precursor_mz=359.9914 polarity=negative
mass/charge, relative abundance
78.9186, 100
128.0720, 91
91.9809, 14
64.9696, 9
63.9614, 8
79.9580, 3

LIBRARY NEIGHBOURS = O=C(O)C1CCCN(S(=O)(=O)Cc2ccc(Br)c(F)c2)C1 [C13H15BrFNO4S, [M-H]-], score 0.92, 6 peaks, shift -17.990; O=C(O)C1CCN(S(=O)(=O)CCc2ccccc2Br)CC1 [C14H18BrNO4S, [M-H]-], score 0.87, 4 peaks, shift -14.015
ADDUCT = [M-H]-
FORMULA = C13H16BrNO4S
FRAGMENTS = 128.0720 C6H10NO2-; 91.9809 CH2NO2S-; 78.9186 Br-
SMILES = O=C(O)C1CCCN(S(=O)(=O)Cc2ccccc2Br)C1
INSTRUMENT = Bruker timsTOF Pro 2
COLLISION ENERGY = 60 eV
CCS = 166.0
